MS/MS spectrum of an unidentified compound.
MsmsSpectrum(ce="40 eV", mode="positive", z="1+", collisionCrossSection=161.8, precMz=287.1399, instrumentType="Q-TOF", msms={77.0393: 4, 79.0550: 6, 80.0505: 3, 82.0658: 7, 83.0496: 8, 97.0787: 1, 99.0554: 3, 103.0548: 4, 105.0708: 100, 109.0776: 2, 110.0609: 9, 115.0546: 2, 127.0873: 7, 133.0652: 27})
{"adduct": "[M+H]+", "formula": "C16H18N2O3", "smiles": "Cc1cccc2c1OC(c1nc(C3CCOCC3)no1)C2"}
